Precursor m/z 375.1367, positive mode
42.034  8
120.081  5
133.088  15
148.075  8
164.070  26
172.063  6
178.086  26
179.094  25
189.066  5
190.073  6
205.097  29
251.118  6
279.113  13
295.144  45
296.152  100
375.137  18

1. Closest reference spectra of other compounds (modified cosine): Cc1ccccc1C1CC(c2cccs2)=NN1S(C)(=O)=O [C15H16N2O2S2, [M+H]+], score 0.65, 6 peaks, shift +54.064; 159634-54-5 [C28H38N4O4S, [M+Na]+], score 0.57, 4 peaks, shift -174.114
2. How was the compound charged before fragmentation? [M+H]+
3. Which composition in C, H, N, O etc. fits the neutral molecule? C19H22N2O4S
4. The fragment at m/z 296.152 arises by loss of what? CH3O2S
5. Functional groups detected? methoxy; sulfonamide; benzene ring
6. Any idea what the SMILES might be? COc1ccc(C2=NN(S(C)(=O)=O)C(c3cccc(C)c3)C2)cc1OC
7. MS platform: Orbitrap ID-X, MSn scans merged into one pseudo-MS2
8. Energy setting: stepped or merged NCE 20/30/40/60
